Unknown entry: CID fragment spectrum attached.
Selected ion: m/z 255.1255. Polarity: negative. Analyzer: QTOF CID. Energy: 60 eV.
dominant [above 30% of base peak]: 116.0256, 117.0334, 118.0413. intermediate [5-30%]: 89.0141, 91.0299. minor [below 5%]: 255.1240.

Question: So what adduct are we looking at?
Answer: [M-H]-
Question: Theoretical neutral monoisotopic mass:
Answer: 256.1324
Question: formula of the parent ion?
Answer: C14H15N4O-
Question: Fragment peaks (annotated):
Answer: 118.0413 C6H4N3-; 116.0256 C6H2N3-
Question: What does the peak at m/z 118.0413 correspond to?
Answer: C6H4N3-
Question: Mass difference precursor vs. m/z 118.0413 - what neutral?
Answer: C8H11NO
Question: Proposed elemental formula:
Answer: C14H16N4O
Question: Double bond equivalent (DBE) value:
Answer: 9
Question: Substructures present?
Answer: amide, pyridine, pyrrolidine, imidazole
Question: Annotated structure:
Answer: c12ccc(C(=O)N3CC4CCCC4C3)nc1[nH]cn2
